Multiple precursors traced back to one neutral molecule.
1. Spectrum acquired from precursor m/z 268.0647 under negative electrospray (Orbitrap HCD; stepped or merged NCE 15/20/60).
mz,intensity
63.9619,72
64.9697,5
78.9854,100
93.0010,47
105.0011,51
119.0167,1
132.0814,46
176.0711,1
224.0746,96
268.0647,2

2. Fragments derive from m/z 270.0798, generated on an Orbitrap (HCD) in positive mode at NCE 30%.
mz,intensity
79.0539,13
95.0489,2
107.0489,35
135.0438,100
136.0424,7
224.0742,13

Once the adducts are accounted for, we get 269.0720 from 268.0647 as [M-H]-; 269.0725 from 270.0798 as [M+H]+.
Question: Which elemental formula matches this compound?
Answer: C12H15NO4S
Question: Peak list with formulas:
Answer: from the [M-H]- precursor, 224.0746 C11H14NO2S-, 105.0011 C3H5O2S-, 93.0010 C2H5O2S-, 78.9854 CH3O2S-, 63.9619 O2S-
Question: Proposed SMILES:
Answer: O=C(O)C(c1ccccc1)N1CCS(=O)(=O)CC1
